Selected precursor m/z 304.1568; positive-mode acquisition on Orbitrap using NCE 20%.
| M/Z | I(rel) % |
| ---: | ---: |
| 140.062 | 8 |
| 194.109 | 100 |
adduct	[M+H]+
formula	C15H18FN5O
smiles	c1(C)cnc(OCC2CCCN(c3ncc(F)cn3)C2)nc1
